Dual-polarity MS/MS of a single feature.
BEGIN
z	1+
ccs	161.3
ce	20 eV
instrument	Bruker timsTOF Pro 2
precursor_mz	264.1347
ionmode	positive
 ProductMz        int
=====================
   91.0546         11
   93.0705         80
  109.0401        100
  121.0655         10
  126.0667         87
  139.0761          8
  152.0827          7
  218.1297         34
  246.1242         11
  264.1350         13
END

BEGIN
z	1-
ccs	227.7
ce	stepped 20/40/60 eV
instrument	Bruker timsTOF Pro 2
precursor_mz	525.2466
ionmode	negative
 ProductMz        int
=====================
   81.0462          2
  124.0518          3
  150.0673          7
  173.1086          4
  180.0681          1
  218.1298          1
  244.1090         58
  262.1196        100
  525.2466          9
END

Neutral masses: 263.1274 from 264.1347 as [M+H]+, 263.1269 from 525.2466 as [2M-H]-.
What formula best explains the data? C13H17N3O3. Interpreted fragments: from the [M+H]+ precursor, 246.1242 C13H16N3O2+, 218.1297 C12H16N3O+, 126.0667 C5H8N3O+, 109.0401 C5H5N2O+, 93.0705 C7H9+. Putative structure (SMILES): [nH]1cc(C)c(C(=O)NC2CC3CC(C(=O)O)CC32)n1.
